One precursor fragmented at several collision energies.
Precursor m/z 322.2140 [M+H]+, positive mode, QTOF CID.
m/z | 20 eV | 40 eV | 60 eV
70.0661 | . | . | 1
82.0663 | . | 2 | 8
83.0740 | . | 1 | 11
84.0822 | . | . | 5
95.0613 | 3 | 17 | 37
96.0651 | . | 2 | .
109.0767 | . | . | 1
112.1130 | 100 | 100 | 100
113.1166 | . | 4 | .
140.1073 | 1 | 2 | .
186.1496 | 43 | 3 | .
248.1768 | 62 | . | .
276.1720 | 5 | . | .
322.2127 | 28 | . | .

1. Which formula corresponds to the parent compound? C17H27N3O3
2. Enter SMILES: CCCC1(C(=O)OCC)CCCN1C(=O)CCc1cnn(C)c1
